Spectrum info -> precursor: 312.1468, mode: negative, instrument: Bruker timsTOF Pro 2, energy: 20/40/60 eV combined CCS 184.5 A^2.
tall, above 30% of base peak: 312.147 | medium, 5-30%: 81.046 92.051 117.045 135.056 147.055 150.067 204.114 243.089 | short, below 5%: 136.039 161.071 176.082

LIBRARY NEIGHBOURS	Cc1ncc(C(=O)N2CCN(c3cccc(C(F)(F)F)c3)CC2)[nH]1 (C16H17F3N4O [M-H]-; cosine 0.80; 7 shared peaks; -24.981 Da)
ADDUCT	[M-H]-
NEUTRAL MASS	313.1539
FORMULA	C16H19N5O2
SMILES	Cc1nc(C(=O)N2CCN(c3ccc(C(N)=O)cc3)CC2)c[nH]1
NAME	4-[4-(2-methyl-1H-imidazole-4-carbonyl)piperazin-1-yl]benzamide
